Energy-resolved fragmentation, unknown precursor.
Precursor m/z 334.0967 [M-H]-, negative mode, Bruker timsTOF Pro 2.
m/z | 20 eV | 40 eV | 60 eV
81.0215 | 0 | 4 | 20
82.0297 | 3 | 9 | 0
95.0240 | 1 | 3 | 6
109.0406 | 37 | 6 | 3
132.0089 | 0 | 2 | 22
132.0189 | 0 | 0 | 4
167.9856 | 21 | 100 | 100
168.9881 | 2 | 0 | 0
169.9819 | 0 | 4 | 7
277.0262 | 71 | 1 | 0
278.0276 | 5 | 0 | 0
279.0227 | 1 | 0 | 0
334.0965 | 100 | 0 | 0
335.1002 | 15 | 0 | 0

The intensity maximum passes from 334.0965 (C16H17ClN3O3-) at low energy to 167.9856 (C7H3ClNO2-) at high energy.
{"fragments": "277.0262 C12H8ClN3O3-; 167.9856 C7H3ClNO2-; 132.0089 C7H2NO2-; 109.0406 C5H5N2O-", "formula": "C16H18ClN3O3", "smiles": "CC(C)COc1ccc(NC(=O)Cn2cccnc2=O)cc1Cl", "name": "N-[3-chloro-4-(2-methylpropoxy)phenyl]-2-(2-oxo-1,2-dihydropyrimidin-1-yl)acetamide"}
